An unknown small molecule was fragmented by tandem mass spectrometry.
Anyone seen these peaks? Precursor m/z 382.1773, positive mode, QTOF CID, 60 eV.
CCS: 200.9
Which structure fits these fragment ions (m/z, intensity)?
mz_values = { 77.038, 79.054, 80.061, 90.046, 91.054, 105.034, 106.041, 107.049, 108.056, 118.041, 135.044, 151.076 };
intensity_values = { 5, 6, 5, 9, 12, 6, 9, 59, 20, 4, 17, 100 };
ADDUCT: [M+H]+
FORMULA: C21H23N3O4
SMILES: c1(OC)ccc(CNc2nccn(-c3ccc(OCC)cc3)c2=O)cc1OC
